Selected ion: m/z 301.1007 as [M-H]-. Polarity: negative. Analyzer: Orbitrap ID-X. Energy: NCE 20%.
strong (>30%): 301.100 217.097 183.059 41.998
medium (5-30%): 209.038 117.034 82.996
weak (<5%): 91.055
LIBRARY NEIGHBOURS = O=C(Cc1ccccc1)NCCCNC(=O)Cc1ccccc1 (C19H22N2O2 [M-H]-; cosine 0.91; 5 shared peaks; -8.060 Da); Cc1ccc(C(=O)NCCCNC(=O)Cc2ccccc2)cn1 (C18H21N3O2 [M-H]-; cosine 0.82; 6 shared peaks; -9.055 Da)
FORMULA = C16H18N2O2S
DIAGNOSTIC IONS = 41.998 = cyanate
GROUPS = amide, benzene ring, thiophene
SMILES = O=C(Cc1ccccc1)NCCCNC(=O)c1cccs1
NAME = N-{3-[(phenylacetyl)amino]propyl}thiophene-2-carboxamide
